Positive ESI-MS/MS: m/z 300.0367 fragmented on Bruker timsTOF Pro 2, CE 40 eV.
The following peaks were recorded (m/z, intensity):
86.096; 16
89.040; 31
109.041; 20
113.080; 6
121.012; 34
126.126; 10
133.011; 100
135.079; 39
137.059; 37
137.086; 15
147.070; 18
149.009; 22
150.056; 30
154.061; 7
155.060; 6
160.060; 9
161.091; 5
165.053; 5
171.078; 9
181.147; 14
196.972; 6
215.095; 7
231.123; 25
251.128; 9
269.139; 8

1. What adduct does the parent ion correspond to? [M+H]+
2. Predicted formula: C12H13NO4S2
3. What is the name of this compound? (3R)-3-(1-benzothiophene-2-sulfonamido)butanoic acid
4. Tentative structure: c1cccc2cc(S(=O)(=O)NC(C)CC(=O)O)sc12
